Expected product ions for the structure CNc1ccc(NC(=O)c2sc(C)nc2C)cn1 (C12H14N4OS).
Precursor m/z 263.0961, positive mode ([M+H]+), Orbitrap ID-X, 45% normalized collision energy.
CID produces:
55.0540 7
61.0104 4
72.0804 13
96.0678 3
112.0213 13 C5H6NS+
114.0368 6 C5H8NS+
123.0789 4 C6H9N3+
124.0867 6 C6H10N3+
125.0708 4
135.0425 18 C6H5N3O+
140.0163 44 C6H6NOS+
148.0499 5 C7H6N3O+
150.0660 100 C7H8N3O+
263.0963 9 C12H15N4OS+
